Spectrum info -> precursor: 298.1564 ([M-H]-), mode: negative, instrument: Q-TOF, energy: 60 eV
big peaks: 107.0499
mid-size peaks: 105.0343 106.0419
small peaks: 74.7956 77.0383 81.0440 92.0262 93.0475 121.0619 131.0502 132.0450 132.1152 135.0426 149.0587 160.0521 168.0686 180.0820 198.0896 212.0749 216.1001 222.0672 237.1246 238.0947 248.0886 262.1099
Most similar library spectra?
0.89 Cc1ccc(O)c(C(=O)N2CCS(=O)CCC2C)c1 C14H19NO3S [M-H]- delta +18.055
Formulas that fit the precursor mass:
C17H21N3O2 (+1.0 ppm), C12H24F3N3S (-2.1 ppm), C14H22FN3O3 (-2.8 ppm), C13H27ClFNO3 (-8.9 ppm); 23 CHNOPSFCl formulas within 10 ppm
State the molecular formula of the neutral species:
C17H21N3O2
Give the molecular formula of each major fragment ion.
216.1001 C13H14NO2-, 198.0896 C13H12NO-, 132.0450 C8H6NO-, 107.0499 C7H7O-, 105.0343 C7H5O-, 77.0383 C6H5-
Top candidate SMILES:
Cc1ccc(O)c(C(=O)N2CCCCC2c2ccnn2C)c1
